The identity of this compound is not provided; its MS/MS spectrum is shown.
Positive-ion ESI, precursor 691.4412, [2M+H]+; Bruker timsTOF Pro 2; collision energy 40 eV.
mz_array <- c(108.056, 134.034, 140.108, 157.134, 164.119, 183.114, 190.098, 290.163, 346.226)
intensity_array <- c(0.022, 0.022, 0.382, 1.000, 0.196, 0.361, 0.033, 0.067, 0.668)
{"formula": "C18H27N5O2", "smiles": "CC(C)(C)n1cc(C#N)cc1NC(=O)NCCN1CCCCCC1=O", "name": "3-(1-tert-butyl-4-cyano-1H-pyrrol-2-yl)-1-[2-(2-oxoazepan-1-yl)ethyl]urea"}
